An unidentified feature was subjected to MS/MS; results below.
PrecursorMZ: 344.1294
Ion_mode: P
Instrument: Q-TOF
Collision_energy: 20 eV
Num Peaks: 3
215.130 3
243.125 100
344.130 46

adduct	[M+H]+
formula	C15H17N7OS
groups	amide, pyrazole, pyrimidine
smiles	N(C(=O)Cc1c(C)nn(-c2nc(C)cc(C)n2)c1C)c1nncs1
name	2-[1-(4,6-dimethylpyrimidin-2-yl)-3,5-dimethyl-1H-pyrazol-4-yl]-N-(1,3,4-thiadiazol-2-yl)acetamide
